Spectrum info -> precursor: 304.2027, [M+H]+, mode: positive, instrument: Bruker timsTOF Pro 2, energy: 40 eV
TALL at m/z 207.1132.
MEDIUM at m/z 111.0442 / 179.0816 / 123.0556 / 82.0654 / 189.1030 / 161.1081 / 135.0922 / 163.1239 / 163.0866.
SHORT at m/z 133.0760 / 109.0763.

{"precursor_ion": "C17H26N3O2+", "fragments": "207.1132 C11H15N2O2+; 179.0816 C9H11N2O2+; 123.0556 C6H7N2O+; 111.0442 C6H7O2+; 82.0654 C5H8N+", "formula": "C17H25N3O2", "groups": "amide; imidazole", "smiles": "CCn1ccnc1C1OCCCC1C(=O)N1CC=C(C)CC1"}
